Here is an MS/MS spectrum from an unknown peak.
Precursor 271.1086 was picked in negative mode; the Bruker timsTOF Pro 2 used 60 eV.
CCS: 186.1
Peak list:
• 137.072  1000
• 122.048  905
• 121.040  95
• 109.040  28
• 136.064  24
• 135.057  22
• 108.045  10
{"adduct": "[M-H]-", "neutral_mass": "272.1161", "precursor_ion": "C15H15N2O3-", "formula": "C15H16N2O3", "rdbe": "9", "smiles": "CCc1ncn(Cc2cccc(C(=O)O)c2)c(=O)c1C", "name": "3-[(4-ethyl-5-methyl-6-oxo-1,6-dihydropyrimidin-1-yl)methyl]benzoic acid"}
